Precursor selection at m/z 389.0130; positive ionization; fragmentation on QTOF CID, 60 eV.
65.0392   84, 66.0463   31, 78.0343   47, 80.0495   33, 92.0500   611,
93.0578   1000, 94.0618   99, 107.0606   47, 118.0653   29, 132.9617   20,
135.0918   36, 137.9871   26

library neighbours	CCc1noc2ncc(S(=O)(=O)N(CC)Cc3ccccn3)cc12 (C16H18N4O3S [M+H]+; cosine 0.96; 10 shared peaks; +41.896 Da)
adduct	[M+H]+
formula	C15H14Cl2N2O4S
smiles	CCN(Cc1ccccn1)S(=O)(=O)c1cc(C(=O)O)c(Cl)cc1Cl
name	2,4-dichloro-5-{ethyl[(pyridin-2-yl)methyl]sulfamoyl}benzoic acid
